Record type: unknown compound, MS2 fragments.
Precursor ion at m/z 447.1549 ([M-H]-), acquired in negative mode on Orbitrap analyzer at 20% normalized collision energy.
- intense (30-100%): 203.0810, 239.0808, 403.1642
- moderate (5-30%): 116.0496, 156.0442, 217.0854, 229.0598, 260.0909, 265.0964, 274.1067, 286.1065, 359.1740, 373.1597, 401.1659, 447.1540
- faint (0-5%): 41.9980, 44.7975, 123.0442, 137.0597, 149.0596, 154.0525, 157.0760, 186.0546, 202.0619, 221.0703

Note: [M-H]- assumed; M = 447.1549 + 1.0073 = 448.1622 Da.
Of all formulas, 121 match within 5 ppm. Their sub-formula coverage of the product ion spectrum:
C17H27F2N6O2PS 0.0 ppm, 76%
C18H27ClF2N6OS -0.4 ppm, 75%
C19H25N6O5P -0.5 ppm, 78%
C20H25ClN6O4 -0.9 ppm, 78%
C25H24N2O6 -2.8 ppm, 89%
Selected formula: C25H24N2O6 (error -2.8 ppm, RDBE 15).
Subformula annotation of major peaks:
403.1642 C24H23N2O4-, loss of carbon dioxide (CO2)
359.1740 C23H23N2O2-, loss of C2O4
286.1065 C16H16NO4-, loss of C9H7NO2
260.0909 C14H14NO4-, loss of C11H9NO2
217.0854 C13H13O3-, loss of C12H10N2O3
203.0810 C11H11N2O2-, loss of C14H12O4
116.0496 C8H6N-, loss of C17H17NO6
Rough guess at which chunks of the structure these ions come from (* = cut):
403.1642 *C(Cc1c[nH]c2ccccc12)NC(=O)Cc1c(C)c2c(OC)cc(C)cc2oc1=O
286.1065 *CC(*)NC(=O)Cc1c(C)c2c(OC)cc(C)cc2oc1=O
260.0909 *NC(=O)Cc1c(C)c2c(OC)cc(C)cc2oc1=O
217.0854 *Cc1c(C)c2c(OC)cc(C)cc2oc1=O
What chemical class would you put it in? Carboxylic acids and derivatives
Which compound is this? EiM07-29535, C25H24N2O6, SMILES C(=O)(O)C(Cc1c[nH]c2ccccc12)NC(=O)Cc1c(C)c2c(OC)cc(C)cc2oc1=O.
